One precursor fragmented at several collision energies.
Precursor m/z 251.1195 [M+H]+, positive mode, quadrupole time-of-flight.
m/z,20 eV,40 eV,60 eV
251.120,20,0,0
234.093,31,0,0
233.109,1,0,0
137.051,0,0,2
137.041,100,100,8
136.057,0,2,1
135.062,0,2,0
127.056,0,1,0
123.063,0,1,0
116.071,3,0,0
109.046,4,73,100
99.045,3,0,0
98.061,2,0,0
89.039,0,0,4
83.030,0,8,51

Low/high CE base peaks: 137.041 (C8H6FO+) / 109.046 (C7H6F+).
Fragments: 234.093 C13H13FNO2+, 137.041 C8H6FO+, 109.046 C7H6F+
Formula: C13H15FN2O2
Name: 4-fluoro-3-methyl-N-(6-oxopiperidin-3-yl)benzamide
Smiles: c1(C(=O)NC2CCC(=O)NC2)ccc(F)c(C)c1
